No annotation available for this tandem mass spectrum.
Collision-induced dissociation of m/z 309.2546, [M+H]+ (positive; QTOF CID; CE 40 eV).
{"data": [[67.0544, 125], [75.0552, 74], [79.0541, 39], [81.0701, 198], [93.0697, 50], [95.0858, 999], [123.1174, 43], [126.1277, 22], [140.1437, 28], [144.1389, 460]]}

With [M+H]+ as the ion type, we get M = 309.2546 - 1.0073 = 308.2473.
With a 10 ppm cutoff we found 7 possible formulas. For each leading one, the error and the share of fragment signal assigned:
C11H32N8S +0.8 ppm, 29%
C18H32N2O2 +3.1 ppm, 100%
C11H29FN8O +8.1 ppm, 29%
C13H30F2N6 -8.7 ppm, 29%
C23H32 -10.0 ppm, 71%
Annotation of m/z 144.1389 as C8H18NO+ requires C18H32N2O2; C23H32 cannot supply it.
C18H32N2O2 accounts for the largest share of fragment intensity and is selected (+3.1 ppm, RDBE 4).
Top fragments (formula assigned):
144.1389 C8H18NO+, loss of C10H15NO
123.1174 C9H15+, loss of C9H18N2O2
95.0858 C7H11+, loss of C11H22N2O2
93.0697 C7H9+, loss of C11H24N2O2
81.0701 C6H9+, loss of C12H24N2O2
79.0541 C6H7+, loss of C12H26N2O2
75.0552 C2H7N2O+, loss of C16H26O
67.0544 C5H7+, loss of C13H26N2O2
Observed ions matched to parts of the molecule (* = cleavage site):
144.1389 *N(C)C1CCC(CO)CC1
123.1174 *C1CCCC(C2CC2)C1
75.0552 *NC(=O)N(*)C
Thus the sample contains 1-(3-cyclopropylcyclohexyl)-3-[4-(hydroxymethyl)cyclohexyl]-3-methylurea (C18H32N2O2), drawn as CN(C(=O)NC1CCCC(C2CC2)C1)C1CCC(CO)CC1.
